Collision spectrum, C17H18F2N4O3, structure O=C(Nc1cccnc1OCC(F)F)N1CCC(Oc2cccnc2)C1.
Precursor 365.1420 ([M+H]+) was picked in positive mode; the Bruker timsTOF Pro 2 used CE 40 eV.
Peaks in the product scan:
[201.048,18]; [191.082,8]; [181.041,3]; [163.051,11]; [148.077,5]; [137.035,3]; [136.027,3]; [133.053,4]; [120.045,25]; [96.045,100]
[78.035,4]; [70.066,15]
